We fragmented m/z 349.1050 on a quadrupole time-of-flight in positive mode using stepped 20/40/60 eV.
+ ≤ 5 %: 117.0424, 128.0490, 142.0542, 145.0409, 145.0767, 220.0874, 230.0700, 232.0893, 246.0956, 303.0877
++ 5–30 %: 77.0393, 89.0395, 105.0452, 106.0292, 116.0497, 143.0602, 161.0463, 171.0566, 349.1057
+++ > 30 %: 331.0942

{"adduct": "[M+H]+", "formula": "C17H12N6O3", "smiles": "c12cc(NC(=O)c3cc(C(=O)O)nn3-c3ccccc3)ccc1[nH]nn2", "name": "5-[(1H-1,2,3-benzotriazol-5-yl)carbamoyl]-1-phenyl-1H-pyrazole-3-carboxylic acid"}
